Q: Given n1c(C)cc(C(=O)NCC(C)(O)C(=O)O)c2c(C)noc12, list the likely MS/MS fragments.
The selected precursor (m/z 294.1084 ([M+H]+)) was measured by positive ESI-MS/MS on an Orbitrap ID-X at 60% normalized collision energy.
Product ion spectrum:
strong (>30%): 133.0393 179.0449 192.0765
medium (5-30%): 106.0284 135.0550 160.0628 162.0659 191.0687
